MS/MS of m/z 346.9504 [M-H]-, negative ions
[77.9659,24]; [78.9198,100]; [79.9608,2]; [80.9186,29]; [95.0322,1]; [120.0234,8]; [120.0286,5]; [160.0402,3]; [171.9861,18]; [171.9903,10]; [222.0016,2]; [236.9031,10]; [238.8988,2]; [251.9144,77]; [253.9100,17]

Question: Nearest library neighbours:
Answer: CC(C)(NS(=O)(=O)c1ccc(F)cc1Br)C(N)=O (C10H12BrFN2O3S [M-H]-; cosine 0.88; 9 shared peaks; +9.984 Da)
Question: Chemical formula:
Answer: C11H10BrFN2O3S
Question: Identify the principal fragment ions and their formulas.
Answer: 251.9144 C6H4BrFNO2S-, 236.9031 C6H3BrFO2S-, 78.9198 Br-, 77.9659 NO2S-
Question: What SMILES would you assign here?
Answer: Fc1ccc(S(=O)(=O)NC(CC#C)C(N)=O)c(Br)c1
Question: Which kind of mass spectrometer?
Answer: Bruker timsTOF Pro 2
Question: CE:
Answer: 40 eV
Question: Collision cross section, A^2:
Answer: 158.9
